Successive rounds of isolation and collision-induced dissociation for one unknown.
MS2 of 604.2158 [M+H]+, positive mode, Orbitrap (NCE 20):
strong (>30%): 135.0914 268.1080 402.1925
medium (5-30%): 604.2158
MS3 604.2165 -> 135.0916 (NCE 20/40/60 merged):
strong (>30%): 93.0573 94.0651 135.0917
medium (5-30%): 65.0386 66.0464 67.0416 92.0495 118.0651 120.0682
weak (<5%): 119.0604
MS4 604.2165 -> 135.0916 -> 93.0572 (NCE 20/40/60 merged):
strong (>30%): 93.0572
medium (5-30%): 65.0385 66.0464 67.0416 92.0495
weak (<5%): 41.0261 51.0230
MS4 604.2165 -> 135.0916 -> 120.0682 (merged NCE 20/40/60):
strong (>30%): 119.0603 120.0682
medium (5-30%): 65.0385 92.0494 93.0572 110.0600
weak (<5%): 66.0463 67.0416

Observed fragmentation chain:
C32H29F3N5O4+ -(C24H18F3N3O4)-> C8H11N2+ -(C2H4N)-> C6H7N+
C32H29F3N5O4+ -(C24H18F3N3O4)-> C8H11N2+ -(CH3)-> C7H8N2+
{"formula": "C32H28F3N5O4", "smiles": "CCOc1ccc(-n2c(C(C)N(Cc3cccnc3)C(=O)Cc3ccc(OC(F)(F)F)cc3)nc3ncccc3c2=O)cc1"}
